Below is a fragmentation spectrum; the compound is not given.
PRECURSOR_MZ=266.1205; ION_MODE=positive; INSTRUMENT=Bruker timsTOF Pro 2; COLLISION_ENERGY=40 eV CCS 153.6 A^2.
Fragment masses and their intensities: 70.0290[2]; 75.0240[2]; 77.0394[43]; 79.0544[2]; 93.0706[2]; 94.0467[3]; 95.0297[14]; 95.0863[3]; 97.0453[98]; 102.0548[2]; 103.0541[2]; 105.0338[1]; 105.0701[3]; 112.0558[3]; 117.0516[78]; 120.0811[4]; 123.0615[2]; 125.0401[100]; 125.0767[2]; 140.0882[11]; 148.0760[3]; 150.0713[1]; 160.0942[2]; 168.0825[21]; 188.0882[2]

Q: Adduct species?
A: [M+H]+
Q: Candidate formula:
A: C11H17F2NO4
Q: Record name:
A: methyl (2S)-2-[2,2-difluoro-2-(1-hydroxycyclopentyl)acetamido]propanoate
Q: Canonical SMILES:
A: COC(=O)C(C)NC(=O)C(F)(F)C1(O)CCCC1
